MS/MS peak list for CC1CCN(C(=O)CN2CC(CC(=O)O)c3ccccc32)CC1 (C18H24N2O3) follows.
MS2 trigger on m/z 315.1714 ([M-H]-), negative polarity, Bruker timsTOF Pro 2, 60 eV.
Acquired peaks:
strong (>30%): 142.0661 [C10H8N-] 116.0503 [C8H6N-] 144.0444 [C9H6NO-] 143.0495 [C10H7O-]
medium (5-30%): 128.0498 [C9H6N-] 130.0668 [C9H8N-] 92.0511 [C6H6N-] 129.0568 124.0771 [C7H10NO-] 158.0591 [C10H8NO-] 130.0637 144.0834 [C10H10N-] 78.0358 [C5H4N-] 241.1305
